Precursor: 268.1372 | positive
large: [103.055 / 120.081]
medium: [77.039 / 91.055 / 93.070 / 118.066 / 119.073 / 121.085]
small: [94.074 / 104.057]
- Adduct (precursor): [M+H-NH3]+
- Elemental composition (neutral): C14H24N2O2S
- Which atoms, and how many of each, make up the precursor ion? C14H22NO2S+
- Which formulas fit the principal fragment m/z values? 120.081 C8H10N+, 119.073 C8H9N+, 118.066 C8H8N+, 103.055 C8H7+, 93.070 C7H9+, 91.055 C7H7+, 77.039 C6H5+
- Name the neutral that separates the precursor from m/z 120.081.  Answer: C6H12O2S
- Name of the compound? N-(2-amino-2-phenylethyl)-3,3-dimethylbutane-1-sulfonamide
- Tentative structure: CC(C)(C)CCS(=O)(=O)NCC(N)c1ccccc1
- Instrument: Bruker timsTOF Pro 2
- CE: 40 eV
- Collision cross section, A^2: 164.2
